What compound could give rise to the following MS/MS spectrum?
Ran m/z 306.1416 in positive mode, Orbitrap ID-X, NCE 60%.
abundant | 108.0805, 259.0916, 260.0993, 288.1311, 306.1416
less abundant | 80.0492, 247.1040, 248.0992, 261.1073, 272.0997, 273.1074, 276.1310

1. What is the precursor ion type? [M+H]+
2. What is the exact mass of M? 305.1340
3. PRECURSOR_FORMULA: C16H18F2N3O+
4. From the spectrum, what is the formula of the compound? C16H17F2N3O
5. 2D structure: Cc1nc(Nc2ccc(F)cc2F)cc(C2CCOCC2)n1
